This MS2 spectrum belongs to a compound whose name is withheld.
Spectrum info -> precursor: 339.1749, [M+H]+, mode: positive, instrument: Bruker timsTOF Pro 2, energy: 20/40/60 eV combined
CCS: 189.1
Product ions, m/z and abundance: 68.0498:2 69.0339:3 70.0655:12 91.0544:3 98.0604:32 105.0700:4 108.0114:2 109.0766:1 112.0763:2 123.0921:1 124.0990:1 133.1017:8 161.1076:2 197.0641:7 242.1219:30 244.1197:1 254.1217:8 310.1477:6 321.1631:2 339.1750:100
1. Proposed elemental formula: C17H26N2O3S
2. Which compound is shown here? N-[2-(4-tert-butylbenzenesulfonyl)ethyl]pyrrolidine-3-carboxamide
3. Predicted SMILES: CC(C)(C)c1ccc(S(=O)(=O)CCNC(=O)C2CCNC2)cc1
